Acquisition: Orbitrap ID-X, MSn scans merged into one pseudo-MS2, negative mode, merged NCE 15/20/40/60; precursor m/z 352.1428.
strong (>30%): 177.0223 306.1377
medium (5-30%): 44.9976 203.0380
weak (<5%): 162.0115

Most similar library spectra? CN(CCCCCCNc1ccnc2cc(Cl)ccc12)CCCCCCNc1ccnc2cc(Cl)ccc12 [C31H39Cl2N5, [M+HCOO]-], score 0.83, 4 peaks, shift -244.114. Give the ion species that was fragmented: [M+HCOO]-. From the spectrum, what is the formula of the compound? C16H22ClN3O. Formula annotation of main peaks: 306.1377 C16H21ClN3O-; 203.0380 C11H8ClN2-; 177.0223 C9H6ClN2-. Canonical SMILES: c12ccc(Cl)cc1nccc2NC(C)CCCNCCO. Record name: Cletoquine.
